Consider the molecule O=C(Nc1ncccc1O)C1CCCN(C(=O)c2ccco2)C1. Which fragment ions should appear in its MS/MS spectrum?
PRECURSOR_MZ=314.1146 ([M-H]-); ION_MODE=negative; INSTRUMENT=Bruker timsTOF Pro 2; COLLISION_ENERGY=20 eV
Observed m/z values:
mz = [109.041, 110.024, 173.071, 191.085, 203.082, 314.116]
intensity = [1000, 23, 149, 53, 335, 850]
Collision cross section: 170.8
